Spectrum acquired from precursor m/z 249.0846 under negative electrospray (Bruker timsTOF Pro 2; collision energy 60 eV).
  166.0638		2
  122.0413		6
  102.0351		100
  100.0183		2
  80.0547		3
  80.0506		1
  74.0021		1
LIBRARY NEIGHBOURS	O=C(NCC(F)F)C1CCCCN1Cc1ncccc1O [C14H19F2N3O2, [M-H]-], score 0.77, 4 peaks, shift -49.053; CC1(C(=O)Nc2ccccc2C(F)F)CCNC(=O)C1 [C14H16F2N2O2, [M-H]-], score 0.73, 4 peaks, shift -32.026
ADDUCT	[M-H]-
FORMULA	C13H12F2N2O
PRECURSOR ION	C13H11F2N2O-
FRAGMENTS	122.0413 C7H5FN-, 102.0351 C7H4N-
SMILES	CC1CC1(C#N)C(=O)Nc1cccc(C(F)F)c1
